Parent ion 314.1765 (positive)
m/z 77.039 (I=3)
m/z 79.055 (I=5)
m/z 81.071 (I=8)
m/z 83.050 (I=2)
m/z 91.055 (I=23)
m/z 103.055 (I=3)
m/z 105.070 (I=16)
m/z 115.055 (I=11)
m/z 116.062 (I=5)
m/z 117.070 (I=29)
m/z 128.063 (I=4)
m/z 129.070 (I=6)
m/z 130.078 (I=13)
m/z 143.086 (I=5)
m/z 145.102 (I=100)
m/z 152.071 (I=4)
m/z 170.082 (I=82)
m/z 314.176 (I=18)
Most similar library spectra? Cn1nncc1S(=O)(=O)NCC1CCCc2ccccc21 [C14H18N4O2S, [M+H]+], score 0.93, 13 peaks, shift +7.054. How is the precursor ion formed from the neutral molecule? [M+H-H2O]+. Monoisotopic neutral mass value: 331.1784. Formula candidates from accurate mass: C10H27FN5O4P (+4.0 ppm), C19H25NO4 (+4.3 ppm), C17H25N5S (-9.9 ppm); 28 CHNOPSFCl formulas within 10 ppm. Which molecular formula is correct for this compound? C19H25NO4. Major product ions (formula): 170.082 C8H12NO3+; 145.102 C11H13+; 117.070 C9H9+. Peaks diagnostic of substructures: 91.055 = benzyl/tropylium. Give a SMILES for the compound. CC1(C)CN(C(=O)C2(CC(=O)O)CCOCC2)C1c1ccccc1. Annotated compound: 2-[4-(3,3-dimethyl-2-phenylazetidine-1-carbonyl)oxan-4-yl]acetic acid. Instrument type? Bruker timsTOF Pro 2. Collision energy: stepped 20/40/60 eV. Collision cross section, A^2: 173.1.
